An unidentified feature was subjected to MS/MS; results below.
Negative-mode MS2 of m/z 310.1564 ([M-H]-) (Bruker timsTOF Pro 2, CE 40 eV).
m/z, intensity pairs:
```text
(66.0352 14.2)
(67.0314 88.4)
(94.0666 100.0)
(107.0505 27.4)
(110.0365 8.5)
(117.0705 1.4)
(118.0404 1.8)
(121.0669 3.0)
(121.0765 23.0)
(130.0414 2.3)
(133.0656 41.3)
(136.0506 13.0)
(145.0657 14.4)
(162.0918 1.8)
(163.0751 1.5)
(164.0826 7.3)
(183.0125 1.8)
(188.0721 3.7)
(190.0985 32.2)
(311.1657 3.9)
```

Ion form [M-H]-; neutral M computed as 310.1564 + 1.0073 = 311.1637.
Within 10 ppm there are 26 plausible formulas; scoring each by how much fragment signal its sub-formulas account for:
C18H21N3O2 +1.0 ppm, 99%
C11H21N9S -1.2 ppm, 99%
C15H22FN3O3 -2.7 ppm, 99%
C13H22ClN7 +3.7 ppm, 99%
The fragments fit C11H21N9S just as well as C18H21N3O2, but the true formula is C18H21N3O2 (+1.0 ppm, RDBE 10).
Major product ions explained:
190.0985 C10H12N3O-, loss of C8H8O
145.0657 C10H9O-, loss of C8H11N3O
136.0506 C6H6N3O-, loss of C12H14O
133.0656 C9H9O-, loss of C9H11N3O
121.0765 C7H9N2-, loss of C11H11NO2
110.0365 C4H4N3O-, loss of C14H16O
107.0505 C7H7O-, loss of C11H13N3O
67.0314 C3H3N2-, loss of C15H17NO2
66.0352 C4H4N-, loss of C14H16N2O2
Each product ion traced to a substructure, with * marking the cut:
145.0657 *C1COc2c(C)cccc2C1
121.0765 *c1ccnn1C1CCC1
110.0365 *NC(=O)c1ccnn1*
107.0505 *Oc1c(*)cccc1C
Match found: C18H21N3O2 / Cc1cccc2c1OCC(NC(=O)c1ccnn1C1CCC1)C2
